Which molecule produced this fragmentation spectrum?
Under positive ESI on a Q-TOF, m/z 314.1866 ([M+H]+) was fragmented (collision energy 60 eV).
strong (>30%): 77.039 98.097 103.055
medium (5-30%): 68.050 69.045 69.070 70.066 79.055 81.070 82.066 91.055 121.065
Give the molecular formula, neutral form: C18H23N3O2. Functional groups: amide, alcohol, benzene ring, piperidine, imidazole. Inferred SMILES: CC1CCN(C(=O)C(O)Cc2ccccc2)CC1n1ccnc1.
